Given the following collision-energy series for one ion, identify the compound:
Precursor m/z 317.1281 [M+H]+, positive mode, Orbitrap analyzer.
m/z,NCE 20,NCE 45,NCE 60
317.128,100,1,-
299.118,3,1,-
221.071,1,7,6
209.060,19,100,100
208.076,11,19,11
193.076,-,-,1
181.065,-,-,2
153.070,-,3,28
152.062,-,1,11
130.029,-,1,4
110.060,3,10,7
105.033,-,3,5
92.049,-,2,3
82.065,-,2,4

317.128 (C20H17N2O2+) rules the low-energy spectrum, and 209.060 (C14H9O2+) rules the high-energy one.
What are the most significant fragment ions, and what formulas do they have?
209.060 C14H9O2+; 208.076 C14H10NO+; 153.070 C12H9+; 152.062 C12H8+
Identify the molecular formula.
C20H16N2O2
Putative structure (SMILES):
O=C(NCc1cccnc1)c1ccccc1C(=O)c1ccccc1
